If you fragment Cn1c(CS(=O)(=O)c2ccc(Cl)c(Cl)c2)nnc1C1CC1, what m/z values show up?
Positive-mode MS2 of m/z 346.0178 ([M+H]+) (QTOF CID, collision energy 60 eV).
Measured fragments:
# Tall (> 30 %)
122.0720, 136.0876
# Medium (5–30 %)
81.0449, 95.0610, 96.0560, 97.0632, 110.0717, 111.0798
# Short (≤ 5 %)
78.0340, 82.0650, 109.0629, 121.0645
CCS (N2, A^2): 178.6
